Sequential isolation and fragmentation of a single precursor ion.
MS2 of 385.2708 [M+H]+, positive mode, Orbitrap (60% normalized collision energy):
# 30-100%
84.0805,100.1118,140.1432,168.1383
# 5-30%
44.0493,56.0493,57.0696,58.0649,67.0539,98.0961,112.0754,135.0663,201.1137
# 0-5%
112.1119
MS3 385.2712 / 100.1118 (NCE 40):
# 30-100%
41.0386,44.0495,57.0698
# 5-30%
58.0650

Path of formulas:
C21H33N6O+, minus C15H19N5O gives C6H14N+
{"formula": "C21H32N6O", "smiles": "CC(C)CN1CCCC(C(=O)NCC(Nc2ncnn3cccc23)C2CC2)C1"}
